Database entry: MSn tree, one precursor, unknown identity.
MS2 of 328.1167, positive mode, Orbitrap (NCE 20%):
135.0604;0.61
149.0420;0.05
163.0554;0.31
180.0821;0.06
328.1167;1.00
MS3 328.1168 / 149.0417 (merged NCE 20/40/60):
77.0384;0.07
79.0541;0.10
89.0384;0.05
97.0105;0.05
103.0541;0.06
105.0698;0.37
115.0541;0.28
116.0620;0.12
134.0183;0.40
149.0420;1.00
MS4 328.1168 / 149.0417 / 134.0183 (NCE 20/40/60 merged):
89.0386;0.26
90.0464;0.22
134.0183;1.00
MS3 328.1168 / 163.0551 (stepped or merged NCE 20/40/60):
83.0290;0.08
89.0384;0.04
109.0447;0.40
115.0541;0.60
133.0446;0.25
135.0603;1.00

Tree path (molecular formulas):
C19H19FNOS+, minus C10H10FNO gives C9H9S+, minus CH3 gives C8H6S+
C19H19FNOS+, minus C9H11NS gives C10H8FO+
ADDUCT	[M+H-H2O]+
FORMULA	C19H20FNO2S
SMILES	O=C(NCC1(O)CCCc2sccc21)C1(c2ccc(F)cc2)CC1
